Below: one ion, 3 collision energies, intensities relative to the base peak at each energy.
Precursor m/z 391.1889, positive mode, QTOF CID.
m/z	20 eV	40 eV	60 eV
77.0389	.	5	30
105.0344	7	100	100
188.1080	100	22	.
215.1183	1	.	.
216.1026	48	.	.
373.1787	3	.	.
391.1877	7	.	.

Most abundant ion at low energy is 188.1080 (C12H14NO+); at high energy it is 105.0344 (C7H5O+).
- Adduct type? [M+H]+
- Annotate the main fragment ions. 216.1026 C13H14NO2+, 188.1080 C12H14NO+, 105.0344 C7H5O+, 77.0389 C6H5+
- Predicted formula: C21H22N6O2
- Can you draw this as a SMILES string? CC1(C(=O)NCc2nnnn2-c2ccccc2)CCCN1C(=O)c1ccccc1
